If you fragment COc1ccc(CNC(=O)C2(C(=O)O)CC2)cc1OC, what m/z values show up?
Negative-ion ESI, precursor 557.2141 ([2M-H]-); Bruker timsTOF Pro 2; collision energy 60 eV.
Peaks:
w (<5%) at m/z 148.040.
m (5-30%) at m/z 123.046, 135.032, 151.066, 204.066, 234.112.
s (>30%) at m/z 150.056.
CCS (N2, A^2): 232.4
